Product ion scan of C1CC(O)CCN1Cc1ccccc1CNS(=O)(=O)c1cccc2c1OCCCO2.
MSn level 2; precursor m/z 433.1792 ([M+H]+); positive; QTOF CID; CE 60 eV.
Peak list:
m/z: 77.039; 79.019; 79.055; 91.055; 93.034; 93.070; 103.055; 105.070; 107.013; 117.058; 118.066; 121.029; 121.065; 149.060; 165.070; 167.085; 195.081; 204.139; 210.092; 268.133
abundance: 17; 3; 7; 18; 3; 10; 10; 100; 69; 7; 75; 10; 5; 3; 4; 10; 2; 8; 2; 3
